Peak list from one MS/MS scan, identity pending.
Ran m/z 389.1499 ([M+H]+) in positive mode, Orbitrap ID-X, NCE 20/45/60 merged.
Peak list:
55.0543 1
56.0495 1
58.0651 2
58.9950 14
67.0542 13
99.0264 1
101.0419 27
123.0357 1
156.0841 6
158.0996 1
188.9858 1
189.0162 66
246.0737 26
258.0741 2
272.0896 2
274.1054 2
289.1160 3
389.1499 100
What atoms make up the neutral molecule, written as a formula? C18H23F3N2O2S. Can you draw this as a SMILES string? O=C(c1ccc(OC(F)(F)F)cc1)N1CCCN(C2CCSCC2)CC1.
